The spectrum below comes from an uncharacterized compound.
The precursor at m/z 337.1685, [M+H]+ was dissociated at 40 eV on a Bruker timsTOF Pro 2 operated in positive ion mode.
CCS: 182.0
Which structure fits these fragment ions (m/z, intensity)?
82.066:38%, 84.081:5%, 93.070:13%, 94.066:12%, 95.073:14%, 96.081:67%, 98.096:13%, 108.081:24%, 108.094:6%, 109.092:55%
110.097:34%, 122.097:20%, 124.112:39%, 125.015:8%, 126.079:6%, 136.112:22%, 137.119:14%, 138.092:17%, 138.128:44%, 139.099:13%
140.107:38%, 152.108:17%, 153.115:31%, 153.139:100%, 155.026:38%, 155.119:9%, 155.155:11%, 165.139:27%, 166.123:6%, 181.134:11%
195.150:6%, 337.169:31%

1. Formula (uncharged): C18H25ClN2O2
2. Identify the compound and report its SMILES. Cc1ccc(Cl)cc1OCC(=O)N1CC2(CCNCC2)CC1C
